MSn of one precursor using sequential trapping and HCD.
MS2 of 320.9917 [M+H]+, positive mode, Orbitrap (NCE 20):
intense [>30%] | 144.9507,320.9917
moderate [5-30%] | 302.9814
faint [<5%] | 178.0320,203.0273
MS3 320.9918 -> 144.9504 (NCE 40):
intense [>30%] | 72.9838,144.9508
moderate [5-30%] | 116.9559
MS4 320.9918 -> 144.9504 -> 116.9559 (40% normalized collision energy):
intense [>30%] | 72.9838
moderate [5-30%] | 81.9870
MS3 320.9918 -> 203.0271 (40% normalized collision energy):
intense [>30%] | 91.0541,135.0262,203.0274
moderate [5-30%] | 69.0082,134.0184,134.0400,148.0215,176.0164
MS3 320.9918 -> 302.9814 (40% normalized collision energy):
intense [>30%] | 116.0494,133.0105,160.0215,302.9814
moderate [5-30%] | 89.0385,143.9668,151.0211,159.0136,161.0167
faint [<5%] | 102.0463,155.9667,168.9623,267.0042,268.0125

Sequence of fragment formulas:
C14H10ClN2OS2+ -(C9H8N2S)-> C5H2ClOS+ -(CO)-> C4H2ClS+
C14H10ClN2OS2+ -(C4H3ClS)-> C10H7N2OS+
C14H10ClN2OS2+ -(H2O)-> C14H8ClN2S2+
Formula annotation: C14H9ClN2OS2. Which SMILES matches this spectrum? O=C(Nc1nc(-c2ccccc2)cs1)c1ccc(Cl)s1.
